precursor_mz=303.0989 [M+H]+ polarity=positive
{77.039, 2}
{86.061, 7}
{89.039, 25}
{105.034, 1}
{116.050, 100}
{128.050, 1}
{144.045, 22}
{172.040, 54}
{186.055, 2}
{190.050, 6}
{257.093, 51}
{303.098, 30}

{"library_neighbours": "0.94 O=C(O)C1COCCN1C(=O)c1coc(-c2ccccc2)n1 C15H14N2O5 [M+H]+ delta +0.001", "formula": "C15H14N2O5", "fragments": "257.093 C14H13N2O3+; 172.040 C10H6NO2+; 144.045 C9H6NO+; 116.050 C8H6N+; 86.061 C4H8NO+", "neutral_losses": "CH2O2 (formic acid (or H2O + CO)) to 257.093", "smiles": "O=C(O)C1CN(C(=O)c2coc(-c3ccccc3)n2)CCO1", "name": "4-(2-phenyl-1,3-oxazole-4-carbonyl)morpholine-2-carboxylic acid", "instrument": "Bruker timsTOF Pro 2", "collision_energy": "20/40/60 eV combined"}
